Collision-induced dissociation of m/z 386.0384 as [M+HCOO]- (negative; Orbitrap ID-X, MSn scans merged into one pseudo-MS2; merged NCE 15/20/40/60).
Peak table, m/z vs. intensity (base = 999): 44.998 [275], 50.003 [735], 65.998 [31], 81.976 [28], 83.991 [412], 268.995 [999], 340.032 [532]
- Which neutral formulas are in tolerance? C14H13ClFN3O2S (+0.3 ppm), C13H13FN3O3PS (+0.8 ppm), C9H16ClF3NO5P (-1.4 ppm); 55 CHNOPSFCl formulas within 5 ppm
- what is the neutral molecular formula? C14H13ClFN3O2S
- Detected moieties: amide; benzene ring; thiazole; aryl fluoride; aryl chloride
- SMILES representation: CCNC(=O)c1nc(C(=O)NCc2ccc(F)c(Cl)c2)cs1
